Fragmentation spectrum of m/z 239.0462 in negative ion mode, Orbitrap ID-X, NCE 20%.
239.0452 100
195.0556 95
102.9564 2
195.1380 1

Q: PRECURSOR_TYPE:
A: [M-H]-
Q: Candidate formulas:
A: C13H8N2O3 (-0.1 ppm), C7H14Cl2N4O (-4.1 ppm), C7H9N6O2P (+4.2 ppm); 11 CHNOPSFCl formulas within 5 ppm
Q: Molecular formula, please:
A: C13H8N2O3
Q: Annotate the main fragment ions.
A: 195.0556 C12H7N2O-
Q: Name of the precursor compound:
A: 1,4-DPCA
Q: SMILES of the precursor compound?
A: O=C(O)c1c[nH]c2c(ccc3cccnc32)c1=O
